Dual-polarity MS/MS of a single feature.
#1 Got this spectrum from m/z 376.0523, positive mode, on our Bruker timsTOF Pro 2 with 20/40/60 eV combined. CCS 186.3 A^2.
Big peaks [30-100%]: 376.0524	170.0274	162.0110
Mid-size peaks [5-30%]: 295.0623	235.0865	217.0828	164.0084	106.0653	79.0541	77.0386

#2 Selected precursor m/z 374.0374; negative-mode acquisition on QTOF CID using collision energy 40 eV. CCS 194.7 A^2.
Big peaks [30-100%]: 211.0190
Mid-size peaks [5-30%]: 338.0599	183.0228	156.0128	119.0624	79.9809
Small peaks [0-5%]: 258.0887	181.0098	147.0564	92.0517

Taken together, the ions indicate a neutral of 375.0450 from 376.0523 as [M+H]+, 375.0447 from 374.0374 as [M-H]-.
1. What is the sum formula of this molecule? C17H14ClN3O3S
2. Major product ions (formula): from the [M-H]- precursor, 338.0599 C17H12N3O3S-; 183.0228 C7H7N2O2S-; 156.0128 C6H6NO2S-; 79.9809 H2NO2S-
3. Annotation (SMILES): NS(=O)(=O)c1cccc(CNC(=O)c2cc(Cl)c3ccccc3n2)c1
